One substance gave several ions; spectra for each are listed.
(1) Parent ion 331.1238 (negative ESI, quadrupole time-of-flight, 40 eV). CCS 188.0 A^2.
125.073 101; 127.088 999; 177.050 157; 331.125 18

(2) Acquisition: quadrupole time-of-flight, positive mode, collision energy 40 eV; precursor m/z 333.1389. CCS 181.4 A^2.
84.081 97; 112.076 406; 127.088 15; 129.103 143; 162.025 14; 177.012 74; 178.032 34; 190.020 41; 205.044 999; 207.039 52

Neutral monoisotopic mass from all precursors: 332.1311 from 331.1238 as [M-H]-, 332.1316 from 333.1389 as [M+H]+.
Best-fit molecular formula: C16H20N4O2S
Fragment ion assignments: from the [M-H]- precursor, 177.050 C9H9N2S-; 127.088 C6H11N2O-; 125.073 C6H9N2O-
Top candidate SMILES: c1(NC(=O)N2CCC(C(N)=O)CC2)nc2ccc(CC)cc2s1
Which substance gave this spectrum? N1-(6-ethyl-1,3-benzothiazol-2-yl)piperidine-1,4-dicarboxamide
